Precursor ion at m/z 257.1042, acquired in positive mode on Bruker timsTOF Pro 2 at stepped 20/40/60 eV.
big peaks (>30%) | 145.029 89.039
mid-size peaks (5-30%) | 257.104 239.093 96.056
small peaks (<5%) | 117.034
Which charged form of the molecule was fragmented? [M+H]+
Molecular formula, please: C13H12N4O2
Name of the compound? N-[(1-methyl-1H-1,2,4-triazol-3-yl)methyl]-1-benzofuran-3-carboxamide
Structure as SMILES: Cn1cnc(CNC(=O)c2coc3ccccc23)n1
